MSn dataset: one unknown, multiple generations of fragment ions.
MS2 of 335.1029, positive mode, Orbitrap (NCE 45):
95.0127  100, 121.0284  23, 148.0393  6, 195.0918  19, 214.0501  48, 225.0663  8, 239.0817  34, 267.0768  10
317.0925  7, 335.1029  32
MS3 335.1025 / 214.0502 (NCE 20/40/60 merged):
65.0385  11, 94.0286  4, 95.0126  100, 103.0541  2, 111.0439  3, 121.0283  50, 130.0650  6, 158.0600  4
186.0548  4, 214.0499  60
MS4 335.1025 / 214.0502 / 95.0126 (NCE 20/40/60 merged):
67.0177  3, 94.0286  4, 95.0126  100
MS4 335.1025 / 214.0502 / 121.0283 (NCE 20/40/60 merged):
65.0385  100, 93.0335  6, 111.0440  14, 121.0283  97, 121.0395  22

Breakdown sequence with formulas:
C19H15N2O4+, minus C7H7NO gives C12H8NO3+, minus C7H5NO gives C5H3O2+
C19H15N2O4+, minus C7H7NO gives C12H8NO3+, minus C5H3NO gives C7H5O2+
Q: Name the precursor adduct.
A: [M+H]+
Q: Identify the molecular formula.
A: C19H14N2O4
Q: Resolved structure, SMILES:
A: CN1C(=O)c2cc(NC(=O)c3ccco3)ccc2Oc2ccccc21
